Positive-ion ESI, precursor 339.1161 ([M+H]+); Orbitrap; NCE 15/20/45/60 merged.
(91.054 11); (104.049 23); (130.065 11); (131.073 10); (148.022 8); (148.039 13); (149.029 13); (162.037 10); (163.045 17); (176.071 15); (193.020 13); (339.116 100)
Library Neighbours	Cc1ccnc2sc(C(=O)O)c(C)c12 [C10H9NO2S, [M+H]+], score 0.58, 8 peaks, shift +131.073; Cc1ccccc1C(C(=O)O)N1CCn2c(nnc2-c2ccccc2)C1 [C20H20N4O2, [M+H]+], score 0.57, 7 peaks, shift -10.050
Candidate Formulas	C19H18N2O2S (-0.2 ppm), C16H22ClF3S (+1.6 ppm), C14H19ClN6S (+2.3 ppm), C12H21ClFN4O2P (+4.0 ppm), C8H20F2N4O6S (+4.9 ppm); 39 CHNOPSFCl formulas within 5 ppm
Formula	C19H18N2O2S
Fragments	176.071 C10H10NO2+; 162.037 C9H8NS+; 148.039 C8H6NO2+; 131.073 C9H9N+; 130.065 C9H8N+; 104.049 C7H6N+; 91.054 C7H7+
Class	Amines
Smiles	CCOC(=O)c1ccc(N(C)c2csc(-c3ccccc3)n2)cc1
Name	Neuropathiazol
